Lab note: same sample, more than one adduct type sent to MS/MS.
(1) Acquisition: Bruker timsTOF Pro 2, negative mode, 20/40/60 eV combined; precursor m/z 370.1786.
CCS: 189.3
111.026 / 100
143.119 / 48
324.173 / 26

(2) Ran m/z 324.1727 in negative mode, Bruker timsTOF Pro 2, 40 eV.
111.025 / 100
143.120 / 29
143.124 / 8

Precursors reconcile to 325.1804 from 370.1786 as [M+HCOO]-, 325.1800 from 324.1727 as [M-H]-.
1. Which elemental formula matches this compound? C16H24FN3O3
2. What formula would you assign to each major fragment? from the [M+HCOO]- precursor, 324.173 C16H23FN3O3-, 143.119 C7H15N2O-, 111.026 C6H4FO-
3. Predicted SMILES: CN(CC(=O)NC(C)(C)C)C(=O)NCCOc1ccc(F)cc1
